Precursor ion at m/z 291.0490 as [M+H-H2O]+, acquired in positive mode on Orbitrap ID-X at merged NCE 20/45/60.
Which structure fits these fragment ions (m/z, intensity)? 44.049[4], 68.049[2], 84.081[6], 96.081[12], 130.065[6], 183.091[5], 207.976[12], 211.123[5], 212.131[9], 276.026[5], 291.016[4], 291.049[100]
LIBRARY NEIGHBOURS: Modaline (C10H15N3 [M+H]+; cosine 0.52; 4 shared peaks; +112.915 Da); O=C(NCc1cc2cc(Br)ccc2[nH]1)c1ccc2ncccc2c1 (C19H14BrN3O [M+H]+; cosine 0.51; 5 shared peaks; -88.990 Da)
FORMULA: C14H17BrN2O
SMILES: CN1CCCC1C(O)c1c[nH]c2ccc(Br)cc12
